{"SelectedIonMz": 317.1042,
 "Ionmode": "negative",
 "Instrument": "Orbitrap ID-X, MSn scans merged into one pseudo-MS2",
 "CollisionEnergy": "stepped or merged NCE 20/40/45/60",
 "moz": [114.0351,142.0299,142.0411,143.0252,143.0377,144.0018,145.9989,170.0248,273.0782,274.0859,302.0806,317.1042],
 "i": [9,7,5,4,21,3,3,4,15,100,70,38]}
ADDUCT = [M-H]-
CANDIDATE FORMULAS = C18H14N4O2 (-0.6 ppm), C12H20Cl2N6 (-3.7 ppm), C8H23N4O5PS (-3.8 ppm); 33 CHNOPSFCl formulas within 5 ppm
FORMULA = C18H14N4O2
PRECURSOR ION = C18H13N4O2-
FRAGMENTS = 302.0806 C17H10N4O2-, 273.0782 C16H9N4O-
SMILES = COc1cccc(-c2cc(=O)n3[nH]c(-c4ccccc4)nc3n2)c1
